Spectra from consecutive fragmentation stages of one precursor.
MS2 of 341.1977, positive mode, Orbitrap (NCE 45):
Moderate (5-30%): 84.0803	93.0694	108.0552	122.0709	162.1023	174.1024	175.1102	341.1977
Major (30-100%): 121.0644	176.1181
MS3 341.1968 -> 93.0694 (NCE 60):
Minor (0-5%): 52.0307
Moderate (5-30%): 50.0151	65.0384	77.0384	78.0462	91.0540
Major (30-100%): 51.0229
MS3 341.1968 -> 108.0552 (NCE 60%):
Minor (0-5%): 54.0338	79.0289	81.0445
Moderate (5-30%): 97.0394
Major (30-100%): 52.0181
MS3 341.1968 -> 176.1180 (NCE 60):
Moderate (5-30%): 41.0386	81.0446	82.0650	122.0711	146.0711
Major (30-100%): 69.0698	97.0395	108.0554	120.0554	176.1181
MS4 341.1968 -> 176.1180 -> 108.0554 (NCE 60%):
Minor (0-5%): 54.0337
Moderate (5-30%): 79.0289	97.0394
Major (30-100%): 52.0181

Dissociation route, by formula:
C19H25N4O2+ -(C12H16N4O2)-> C7H9+
C19H25N4O2+ -(C14H19NO2)-> C5H6N3+
C19H25N4O2+ -(C9H11NO2)-> C10H14N3+ -(C5H8)-> C5H6N3+
Question: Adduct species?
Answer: [M+H]+
Question: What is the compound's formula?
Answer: C19H24N4O2
Question: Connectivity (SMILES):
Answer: CC(Oc1ccccc1)C(=O)NCC1CCN(c2cnccn2)CC1
